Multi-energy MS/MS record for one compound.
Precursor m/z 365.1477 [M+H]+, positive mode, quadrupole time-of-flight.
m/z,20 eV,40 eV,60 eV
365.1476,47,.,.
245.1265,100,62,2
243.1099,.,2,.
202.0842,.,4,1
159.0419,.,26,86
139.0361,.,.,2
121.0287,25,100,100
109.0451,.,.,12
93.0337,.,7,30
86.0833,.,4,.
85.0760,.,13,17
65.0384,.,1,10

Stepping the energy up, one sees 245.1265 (C12H16F3N2+) lose its lead to 121.0287 (C7H5O2+).
1. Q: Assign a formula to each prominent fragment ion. 245.1265 C12H16F3N2+; 159.0419 C8H6F3+; 121.0287 C7H5O2+; 109.0451 C7H6F+; 93.0337 C6H5O+; 85.0760 C4H9N2+
2. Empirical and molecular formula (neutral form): C19H19F3N2O2
3. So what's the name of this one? 2-(4-{[4-(trifluoromethyl)phenyl]methyl}piperazine-1-carbonyl)phenol
4. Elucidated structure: O=C(c1ccccc1O)N1CCN(Cc2ccc(C(F)(F)F)cc2)CC1
